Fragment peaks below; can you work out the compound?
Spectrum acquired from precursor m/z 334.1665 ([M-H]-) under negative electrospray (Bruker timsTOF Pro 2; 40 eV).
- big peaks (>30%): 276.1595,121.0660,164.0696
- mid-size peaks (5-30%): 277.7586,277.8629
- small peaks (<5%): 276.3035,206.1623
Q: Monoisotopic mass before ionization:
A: 335.1733
Q: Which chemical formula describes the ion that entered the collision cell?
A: C18H24NO5-
Q: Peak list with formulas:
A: 276.1595 C16H22NO3-, 121.0660 C8H9O-
Q: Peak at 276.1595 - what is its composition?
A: C16H22NO3-
Q: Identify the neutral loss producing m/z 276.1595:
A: C2H2O2
Q: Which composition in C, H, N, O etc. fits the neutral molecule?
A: C18H25NO5
Q: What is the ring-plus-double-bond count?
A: 7
Q: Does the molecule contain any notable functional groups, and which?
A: carboxylic acid, amide, benzene ring
Q: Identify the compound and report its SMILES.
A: CCC1(NC(=O)c2cc(C)c(OCC(=O)O)c(C)c2)CCOCC1
